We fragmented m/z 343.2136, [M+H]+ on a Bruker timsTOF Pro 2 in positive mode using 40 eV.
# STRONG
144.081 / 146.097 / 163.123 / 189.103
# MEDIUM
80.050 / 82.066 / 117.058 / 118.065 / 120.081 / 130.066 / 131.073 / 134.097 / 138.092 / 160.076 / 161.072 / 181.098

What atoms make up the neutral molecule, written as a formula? C19H26N4O2
Report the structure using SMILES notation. Cc1noc(C)c1C(C)CNC(=O)N1CCC(c2ccncc2)CC1
